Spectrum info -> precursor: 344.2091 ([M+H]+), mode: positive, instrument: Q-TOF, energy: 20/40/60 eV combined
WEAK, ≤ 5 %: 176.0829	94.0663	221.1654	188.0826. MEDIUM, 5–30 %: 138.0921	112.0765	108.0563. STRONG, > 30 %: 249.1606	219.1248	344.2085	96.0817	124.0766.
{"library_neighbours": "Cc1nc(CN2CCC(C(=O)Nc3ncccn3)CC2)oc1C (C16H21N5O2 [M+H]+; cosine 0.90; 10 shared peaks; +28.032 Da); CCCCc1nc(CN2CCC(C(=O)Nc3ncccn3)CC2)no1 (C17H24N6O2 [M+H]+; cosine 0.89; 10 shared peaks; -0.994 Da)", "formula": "C18H25N5O2", "fragments": "249.1606 C14H21N2O2+; 219.1248 C11H15N4O+; 176.0829 C9H10N3O+; 138.0921 C8H12NO+; 124.0766 C7H10NO+; 112.0765 C6H10NO+; 108.0563 C5H6N3+; 96.0817 C6H10N+", "rdbe": "9", "smiles": "CC(C)(C)c1cnc(CN2CCC(C(=O)Nc3ncccn3)CC2)o1", "name": "1-[(5-tert-butyl-1,3-oxazol-2-yl)methyl]-N-(pyrimidin-2-yl)piperidine-4-carboxamide"}
